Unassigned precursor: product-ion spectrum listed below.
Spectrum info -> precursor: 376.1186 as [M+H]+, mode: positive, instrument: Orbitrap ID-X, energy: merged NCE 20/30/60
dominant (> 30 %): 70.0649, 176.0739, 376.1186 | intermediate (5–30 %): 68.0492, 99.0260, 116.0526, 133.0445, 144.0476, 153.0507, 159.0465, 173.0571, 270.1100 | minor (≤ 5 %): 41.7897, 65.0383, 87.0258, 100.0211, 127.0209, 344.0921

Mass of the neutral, [M+H]+ basis: 376.1186 - 1.0073 = 375.1113 Da
Q: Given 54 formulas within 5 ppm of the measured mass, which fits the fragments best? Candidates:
C15H17N7O3S -0.1 ppm, 83%
C17H20F3NO3S -0.7 ppm, 97%
C12H21ClF3N5OS +1.5 ppm, 86%
C11H21F3N5O2PS +2.0 ppm, 94%
C10H17F4N7O2S +3.4 ppm, 90%
Most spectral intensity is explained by C17H20F3NO3S; it sits at -0.7 ppm with RDBE 7.
What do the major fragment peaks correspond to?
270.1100 C14H15F3NO+, loss of C3H6O2S
176.0739 C7H14NO2S+, loss of C10H7F3O
173.0571 C9H8F3+, loss of C8H13NO3S
153.0507 C9H7F2+, loss of C8H14FNO3S
144.0476 C6H10NOS+, loss of C11H11F3O2
133.0445 C9H6F+, loss of C8H15F2NO3S
116.0526 C5H10NS+, loss of C12H11F3O3
99.0260 C5H7S+, loss of C12H14F3NO3
70.0649 C4H8N+, loss of C13H13F3O3S; pyrrolinium (proline/pyrrolidine immonium)
Q: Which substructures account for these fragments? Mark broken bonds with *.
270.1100 *C1CCN(C(=O)CCc2ccc(C(F)(F)F)cc2)C1
176.0739 *N1CCC(SCC(=O)OC)C1
173.0571 *CCc1ccc(C(F)(F)F)cc1
116.0526 *CSC1CCN(*)C1
Hence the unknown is COC(=O)CSC1CCN(C(=O)CCc2ccc(C(F)(F)F)cc2)C1, corresponding to C17H20F3NO3S.
